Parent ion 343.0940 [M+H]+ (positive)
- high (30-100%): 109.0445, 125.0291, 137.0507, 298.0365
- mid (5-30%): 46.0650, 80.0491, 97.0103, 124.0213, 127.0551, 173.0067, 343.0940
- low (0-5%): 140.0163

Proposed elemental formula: C15H19FN2O2S2. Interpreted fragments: 298.0365 C13H13FNO2S2+, 173.0067 C7H6FO2S+, 125.0291 C6H7NS+, 109.0445 C7H6F+, 46.0650 C2H8N+. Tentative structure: Cc1cc(S(=O)(=O)NCC(c2ccsc2)N(C)C)ccc1F. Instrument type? Orbitrap ID-X. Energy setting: NCE 20/30/60 merged.
